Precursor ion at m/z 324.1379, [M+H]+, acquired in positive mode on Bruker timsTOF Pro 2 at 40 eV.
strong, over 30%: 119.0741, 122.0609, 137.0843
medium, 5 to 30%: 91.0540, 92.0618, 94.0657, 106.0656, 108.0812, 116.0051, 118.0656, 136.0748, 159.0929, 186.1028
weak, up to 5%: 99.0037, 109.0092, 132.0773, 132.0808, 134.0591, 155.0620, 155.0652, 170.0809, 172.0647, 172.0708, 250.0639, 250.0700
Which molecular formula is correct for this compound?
C15H21N3O3S
Which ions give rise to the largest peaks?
137.0843 C8H11NO+; 122.0609 C7H8NO+; 119.0741 C8H9N+
Loss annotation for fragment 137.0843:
C7H11N2O2S
Structural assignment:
CCC(C)n1cnc(S(=O)(=O)Nc2cc(CO)ccc2C)c1
